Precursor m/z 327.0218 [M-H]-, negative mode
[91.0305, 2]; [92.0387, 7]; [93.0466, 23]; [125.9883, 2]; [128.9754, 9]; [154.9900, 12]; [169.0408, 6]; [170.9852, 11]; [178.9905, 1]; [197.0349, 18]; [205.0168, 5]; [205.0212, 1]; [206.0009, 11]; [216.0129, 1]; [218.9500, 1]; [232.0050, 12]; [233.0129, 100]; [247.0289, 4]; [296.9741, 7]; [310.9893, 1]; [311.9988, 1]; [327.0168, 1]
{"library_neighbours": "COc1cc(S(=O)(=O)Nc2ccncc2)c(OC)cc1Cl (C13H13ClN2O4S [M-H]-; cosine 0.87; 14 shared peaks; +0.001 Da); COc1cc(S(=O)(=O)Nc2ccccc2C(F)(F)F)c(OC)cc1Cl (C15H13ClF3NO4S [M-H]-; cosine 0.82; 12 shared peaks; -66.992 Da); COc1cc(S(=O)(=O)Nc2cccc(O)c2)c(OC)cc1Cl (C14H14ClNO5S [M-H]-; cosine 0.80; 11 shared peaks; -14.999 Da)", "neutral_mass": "328.0285", "candidate_formulas": "C13H13ClN2O4S (+1.9 ppm), C14H9ClN6S (-2.2 ppm), C12H18Cl2O4S (-3.7 ppm), C12H10FN2O6P (+9.2 ppm), C17H13O3PS (-9.8 ppm); 115 CHNOPSFCl formulas within 10 ppm", "formula": "C13H13ClN2O4S", "smiles": "COc1cc(S(=O)(=O)Nc2cccnc2)c(OC)cc1Cl", "instrument": "Bruker timsTOF Pro 2", "collision_energy": "40 eV", "ccs": "168.7"}
